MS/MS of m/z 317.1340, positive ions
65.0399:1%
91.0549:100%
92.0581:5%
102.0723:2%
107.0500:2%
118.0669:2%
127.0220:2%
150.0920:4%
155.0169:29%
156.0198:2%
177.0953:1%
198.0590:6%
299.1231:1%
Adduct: [M+H]+
Neutral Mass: 316.1257
Formula: C14H21FN2O3S
Groups: alcohol, tertiary amine, sulfonamide, benzene ring, pyrrolidine
Smiles: c1(S(=O)(=O)N(C)C)cccc(CN2CC(F)CC2CO)c1
Name: 3-{[(2S,4S)-4-fluoro-2-(hydroxymethyl)pyrrolidin-1-yl]methyl}-N,N-dimethylbenzene-1-sulfonamide
Instrument: Bruker timsTOF Pro 2
Collision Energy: 40 eV
Ccs: 173.3
